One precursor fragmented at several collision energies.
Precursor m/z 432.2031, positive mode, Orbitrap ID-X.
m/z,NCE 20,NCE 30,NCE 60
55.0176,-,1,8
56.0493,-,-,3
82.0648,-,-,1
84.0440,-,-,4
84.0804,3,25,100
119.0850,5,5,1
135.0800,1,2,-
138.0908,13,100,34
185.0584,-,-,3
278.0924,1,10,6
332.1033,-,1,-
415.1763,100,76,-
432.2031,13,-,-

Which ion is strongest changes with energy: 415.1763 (C24H23N4O3+) at the low end, 84.0804 (C5H10N+) at the high end.
{"adduct": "[M+H]+", "fragments": "415.1763 C24H23N4O3+; 138.0908 C8H12NO+; 84.0804 C5H10N+", "formula": "C24H25N5O3", "smiles": "C=CC(=O)N1CCCC(n2nc(-c3ccc(Oc4ccccc4)cc3)c(C(N)=O)c2N)C1", "name": "Btk inhibitor 2"}
